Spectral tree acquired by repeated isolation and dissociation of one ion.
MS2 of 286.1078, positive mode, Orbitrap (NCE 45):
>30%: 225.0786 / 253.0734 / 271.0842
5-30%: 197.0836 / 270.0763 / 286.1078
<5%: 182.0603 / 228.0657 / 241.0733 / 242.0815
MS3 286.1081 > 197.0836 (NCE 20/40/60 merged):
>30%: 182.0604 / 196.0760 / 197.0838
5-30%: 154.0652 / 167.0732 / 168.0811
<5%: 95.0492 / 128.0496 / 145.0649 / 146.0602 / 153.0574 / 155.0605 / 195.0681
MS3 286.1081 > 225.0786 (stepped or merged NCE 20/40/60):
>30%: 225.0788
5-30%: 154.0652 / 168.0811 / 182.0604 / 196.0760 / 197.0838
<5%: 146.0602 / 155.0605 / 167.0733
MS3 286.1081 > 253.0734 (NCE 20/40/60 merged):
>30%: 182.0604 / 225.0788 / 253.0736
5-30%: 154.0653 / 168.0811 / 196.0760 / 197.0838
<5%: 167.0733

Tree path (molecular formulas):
C16H16NO4+ -(C3H5O3)-> C13H11NO+
C16H16NO4+ -(C2H5O2)-> C14H11NO2+
C16H16NO4+ -(CH5O)-> C15H11NO3+
adduct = [M+H]+
formula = C16H15NO4
smiles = COc1cc2c(c(OC)c1O)c(=O)c1ccccc1n2C
name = 1,3-dimethoxy-2-hydroxy-10-methyl-9(10h)-acridinone
